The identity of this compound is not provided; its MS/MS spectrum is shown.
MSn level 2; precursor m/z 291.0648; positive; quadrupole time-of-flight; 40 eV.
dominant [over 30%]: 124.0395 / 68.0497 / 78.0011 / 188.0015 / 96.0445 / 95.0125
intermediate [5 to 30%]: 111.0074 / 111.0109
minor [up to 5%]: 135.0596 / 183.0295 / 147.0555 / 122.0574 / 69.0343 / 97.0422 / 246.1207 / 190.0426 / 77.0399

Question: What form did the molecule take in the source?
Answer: [M+H]+
Question: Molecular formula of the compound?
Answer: C10H14N2O6S
Question: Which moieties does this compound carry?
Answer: carboxylic acid; amide; sulfonamide; furan
Question: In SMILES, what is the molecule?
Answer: CNS(=O)(=O)c1ccc(C(=O)NCCCC(=O)O)o1
